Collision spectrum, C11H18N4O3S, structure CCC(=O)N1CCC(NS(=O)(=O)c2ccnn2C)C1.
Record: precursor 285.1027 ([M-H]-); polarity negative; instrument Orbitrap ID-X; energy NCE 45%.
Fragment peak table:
# mass | Relative intensity | annotation
63.9619 | 0.23 | O2S-
64.9698 | 0.14 | HO2S-
77.9650 | 0.12 | NO2S-
81.0453 | 0.30 | C4H5N2-
86.0605 | 0.27 | C4H8NO-
96.0563 | 0.08 | 
139.0872 | 0.09 | C7H11N2O-
145.0071 | 0.35 | C4H5N2O2S-
160.0180 | 1.00 | C4H6N3O2S-
200.0492 | 0.16 | C7H10N3O2S-
229.0758 | 0.56 | C8H13N4O2S-
285.1023 | 0.23 | C11H17N4O3S-
